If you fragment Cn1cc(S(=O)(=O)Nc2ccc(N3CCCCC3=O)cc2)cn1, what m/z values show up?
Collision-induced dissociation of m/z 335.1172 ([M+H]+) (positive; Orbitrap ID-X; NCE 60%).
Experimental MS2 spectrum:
55.054 33 C4H7+
81.033 4 C5H5O+
82.065 100 C5H8N+
108.044 11
118.065 5 C8H8N+
119.060 3 C7H7N2+
131.073 5 C9H9N+
133.076 4 C8H9N2+
134.084 5 C8H10N2+
135.091 5 C8H11N2+
144.081 3 C10H10N+
145.076 5 C9H9N2+
146.096 11 C10H12N+
147.092 8 C9H11N2+
161.107 15 C10H13N2+
162.115 6 C10H14N2+
163.099 3 C10H13NO+
175.087 7 C10H11N2O+
189.102 14 C11H13N2O+
190.110 20 C11H14N2O+
